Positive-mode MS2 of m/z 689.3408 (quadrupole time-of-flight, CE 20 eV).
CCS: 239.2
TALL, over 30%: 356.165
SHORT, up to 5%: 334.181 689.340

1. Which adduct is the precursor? [2M+Na]+
2. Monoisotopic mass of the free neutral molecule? 333.1752
3. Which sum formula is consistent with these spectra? C16H25F2NO4
